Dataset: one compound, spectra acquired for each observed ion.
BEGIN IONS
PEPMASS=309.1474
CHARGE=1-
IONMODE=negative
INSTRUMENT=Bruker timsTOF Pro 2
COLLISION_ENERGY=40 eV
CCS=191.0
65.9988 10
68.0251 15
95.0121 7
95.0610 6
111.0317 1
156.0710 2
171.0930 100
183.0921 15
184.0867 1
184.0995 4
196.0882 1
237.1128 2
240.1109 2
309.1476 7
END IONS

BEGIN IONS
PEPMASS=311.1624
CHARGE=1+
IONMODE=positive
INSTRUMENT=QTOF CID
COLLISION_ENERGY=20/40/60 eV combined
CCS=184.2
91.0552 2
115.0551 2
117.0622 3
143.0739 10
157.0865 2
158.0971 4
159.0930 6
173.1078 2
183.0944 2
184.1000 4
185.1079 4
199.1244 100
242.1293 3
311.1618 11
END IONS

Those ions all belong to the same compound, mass 310.1547 from 309.1474 as [M-H]-, 310.1551 from 311.1624 as [M+H]+.
Question: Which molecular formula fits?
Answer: C16H18N6O
Question: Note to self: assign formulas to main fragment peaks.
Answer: from the [M-H]- precursor, 183.0921 C12H11N2-, 171.0930 C11H11N2-, 95.0610 C5H7N2-, 95.0121 C3HN3O-, 68.0251 C2H2N3-
Question: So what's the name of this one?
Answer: N-{1-[4-(3,5-dimethyl-1H-pyrazol-1-yl)phenyl]ethyl}-1H-1,2,3-triazole-4-carboxamide
Question: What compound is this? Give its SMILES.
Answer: Cc1cc(C)n(-c2ccc(C(C)NC(=O)c3c[nH]nn3)cc2)n1
